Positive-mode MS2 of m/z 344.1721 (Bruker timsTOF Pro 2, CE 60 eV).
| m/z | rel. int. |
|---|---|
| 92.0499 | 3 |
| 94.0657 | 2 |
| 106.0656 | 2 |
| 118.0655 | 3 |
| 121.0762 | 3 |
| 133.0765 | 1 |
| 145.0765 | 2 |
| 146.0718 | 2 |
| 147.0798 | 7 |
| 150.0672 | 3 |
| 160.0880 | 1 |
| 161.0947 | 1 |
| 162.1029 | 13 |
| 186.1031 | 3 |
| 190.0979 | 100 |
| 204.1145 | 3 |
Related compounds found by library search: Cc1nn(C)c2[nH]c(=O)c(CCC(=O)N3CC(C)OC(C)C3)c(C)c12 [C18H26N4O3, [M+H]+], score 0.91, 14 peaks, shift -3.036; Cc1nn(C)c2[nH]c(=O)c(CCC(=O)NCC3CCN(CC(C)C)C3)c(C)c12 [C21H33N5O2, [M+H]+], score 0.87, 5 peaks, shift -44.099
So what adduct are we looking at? [M+H]+
Elemental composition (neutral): C17H21N5O3
List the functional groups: amide; pyridine; pyrazole
Please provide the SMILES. Cc1cc(CNC(=O)CCc2c(C)c3c(C)nn(C)c3[nH]c2=O)no1
